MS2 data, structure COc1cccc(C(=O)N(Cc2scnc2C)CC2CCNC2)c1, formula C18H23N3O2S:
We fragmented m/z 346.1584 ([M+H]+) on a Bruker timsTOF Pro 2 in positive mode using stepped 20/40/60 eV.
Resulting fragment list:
Major (>30%): 112.022 [C5H6NS+]; 235.145 [C13H19N2O2+]; 346.159 [C18H24N3O2S+]. Moderate (5-30%): 82.066 [C5H8N+]; 85.011; 107.050 [C7H7O+]; 135.045 [C8H7O2+]; 233.129 [C13H17N2O2+]. Minor (<5%): 77.039 [C6H5+]; 92.026; 148.076 [C9H10NO+]; 247.145 [C14H19N2O2+].
CCS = 183.6
